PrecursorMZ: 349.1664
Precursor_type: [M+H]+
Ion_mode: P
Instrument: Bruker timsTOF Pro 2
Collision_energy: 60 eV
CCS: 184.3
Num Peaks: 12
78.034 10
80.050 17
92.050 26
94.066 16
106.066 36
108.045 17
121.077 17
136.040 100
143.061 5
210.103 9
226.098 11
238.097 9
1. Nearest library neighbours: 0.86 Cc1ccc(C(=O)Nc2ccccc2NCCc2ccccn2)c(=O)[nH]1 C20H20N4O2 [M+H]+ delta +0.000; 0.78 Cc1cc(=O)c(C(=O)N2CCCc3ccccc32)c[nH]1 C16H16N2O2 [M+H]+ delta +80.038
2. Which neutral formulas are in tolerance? C12H22ClFN8O (+0.6 ppm), C20H20N4O2 (+1.4 ppm), C15H21ClN8 (+3.9 ppm), C11H23F3N4O5 (-8.4 ppm); 62 CHNOPSFCl formulas within 10 ppm
3. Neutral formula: C20H20N4O2
4. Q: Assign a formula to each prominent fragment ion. 136.040 C7H6NO2+; 121.077 C7H9N2+; 106.066 C7H8N+; 92.050 C6H6N+; 80.050 C5H6N+
5. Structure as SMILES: c1cccnc1CCNc1ccccc1NC(=O)c1c[nH]c(C)cc1=O
6. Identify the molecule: 6-methyl-4-oxo-N-(2-{[2-(pyridin-2-yl)ethyl]amino}phenyl)-1,4-dihydropyridine-3-carboxamide
